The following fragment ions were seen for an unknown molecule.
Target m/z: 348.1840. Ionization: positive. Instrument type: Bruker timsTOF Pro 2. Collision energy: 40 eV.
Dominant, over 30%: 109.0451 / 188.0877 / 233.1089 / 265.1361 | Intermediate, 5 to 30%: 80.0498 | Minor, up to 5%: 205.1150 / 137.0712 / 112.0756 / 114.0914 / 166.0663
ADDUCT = [M+H]+
FORMULA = C17H22FN5O2
SMILES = COC1CC(c2nncn2C)N(CC(=O)NCc2ccccc2F)C1
NAME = N-[(2-fluorophenyl)methyl]-2-[(2S,4R)-4-methoxy-2-(4-methyl-4H-1,2,4-triazol-3-yl)pyrrolidin-1-yl]acetamide
